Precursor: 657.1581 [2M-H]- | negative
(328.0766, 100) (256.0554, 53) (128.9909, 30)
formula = C15H17ClFNO4
fragments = 128.9909 C6H3ClF-
smiles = O=C(O)CCN(C(=O)c1ccc(Cl)cc1F)C1CCOCC1
instrument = Bruker timsTOF Pro 2
collision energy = 20/40/60 eV combined
ccs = 246.1
